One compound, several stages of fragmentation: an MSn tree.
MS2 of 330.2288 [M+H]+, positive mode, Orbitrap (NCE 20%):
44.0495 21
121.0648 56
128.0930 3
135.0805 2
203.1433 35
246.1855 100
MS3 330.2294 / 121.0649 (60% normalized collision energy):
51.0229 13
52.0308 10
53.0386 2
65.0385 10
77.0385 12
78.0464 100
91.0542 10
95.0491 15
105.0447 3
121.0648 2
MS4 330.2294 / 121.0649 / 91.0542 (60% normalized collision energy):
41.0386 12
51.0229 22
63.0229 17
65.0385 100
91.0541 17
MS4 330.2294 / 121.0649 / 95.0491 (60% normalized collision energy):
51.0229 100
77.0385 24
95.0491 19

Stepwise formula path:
C18H28N5O+, minus C10H19N5 gives C8H9O+, minus CH2O gives C7H7+
C18H28N5O+, minus C10H19N5 gives C8H9O+, minus C2H2 gives C6H7O+
{"formula": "C18H27N5O", "smiles": "COc1ccc(C2(CNC(C)c3nnnn3C)CCCCC2)cc1"}
